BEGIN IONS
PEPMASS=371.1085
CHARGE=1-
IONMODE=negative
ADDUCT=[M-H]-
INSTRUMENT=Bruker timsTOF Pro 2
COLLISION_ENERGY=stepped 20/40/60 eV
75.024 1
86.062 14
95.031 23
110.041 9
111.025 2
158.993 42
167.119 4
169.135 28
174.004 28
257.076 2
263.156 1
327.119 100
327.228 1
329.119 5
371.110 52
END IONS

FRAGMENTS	327.119 C15H20FN2O3S-; 174.004 C6H5FNO2S-; 169.135 C9H17N2O-; 158.993 C6H4FO2S-; 95.031 C6H4F-
FORMULA	C16H21FN2O5S
RDBE	7
GROUPS	carboxylic acid; amide; sulfonamide; benzene ring; piperidine; aryl fluoride
SMILES	CC(C)C(=O)NC1CCCN(S(=O)(=O)c2cc(F)cc(C(=O)O)c2)C1
NAME	3-fluoro-5-{[3-(2-methylpropanamido)piperidin-1-yl]sulfonyl}benzoic acid
